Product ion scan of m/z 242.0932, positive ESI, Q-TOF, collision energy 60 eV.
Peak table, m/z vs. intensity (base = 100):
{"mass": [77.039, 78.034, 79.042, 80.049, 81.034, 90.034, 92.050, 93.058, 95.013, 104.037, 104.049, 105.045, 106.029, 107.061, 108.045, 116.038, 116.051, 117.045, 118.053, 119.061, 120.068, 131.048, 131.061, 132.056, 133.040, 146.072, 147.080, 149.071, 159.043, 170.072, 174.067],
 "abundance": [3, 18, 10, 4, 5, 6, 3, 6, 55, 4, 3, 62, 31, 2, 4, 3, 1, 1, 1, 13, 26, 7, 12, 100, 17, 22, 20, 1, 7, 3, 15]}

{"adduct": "[M+H]+", "precursor_ion": "C13H12N3O2+", "fragments": "146.072 C8H8N3+; 132.056 C7H6N3+; 95.013 C5H3O2+", "diagnostic_ions": "77.039 = phenyl", "formula": "C13H11N3O2", "rdbe": "10", "smiles": "Cn1cnc2cc(NC(=O)c3ccco3)ccc21"}
